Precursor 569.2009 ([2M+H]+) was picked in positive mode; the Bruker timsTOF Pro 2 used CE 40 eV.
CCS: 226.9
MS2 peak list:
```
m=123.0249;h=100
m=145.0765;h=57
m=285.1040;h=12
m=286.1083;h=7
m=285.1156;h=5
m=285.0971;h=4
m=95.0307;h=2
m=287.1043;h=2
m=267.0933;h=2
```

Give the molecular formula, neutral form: C16H13FN2O2
Identify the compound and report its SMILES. O=C1NCCN(C(=O)c2ccc(F)cc2)c2ccccc21
